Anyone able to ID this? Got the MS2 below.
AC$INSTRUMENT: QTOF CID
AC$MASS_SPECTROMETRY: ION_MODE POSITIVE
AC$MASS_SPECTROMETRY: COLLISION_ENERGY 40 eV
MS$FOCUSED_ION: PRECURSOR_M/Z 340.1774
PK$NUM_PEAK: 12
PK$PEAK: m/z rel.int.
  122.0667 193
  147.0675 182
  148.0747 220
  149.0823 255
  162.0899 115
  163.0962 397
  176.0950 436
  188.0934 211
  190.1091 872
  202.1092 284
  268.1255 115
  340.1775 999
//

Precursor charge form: [M+H]+
Mass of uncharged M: 339.1695
State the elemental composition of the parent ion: C18H22N5O2+
What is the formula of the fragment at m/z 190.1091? C9H12N5+
Molecular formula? C18H21N5O2
SMILES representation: COc1cccc(C2CN(c3nc(C)nc4c3cnn4C)CCO2)c1
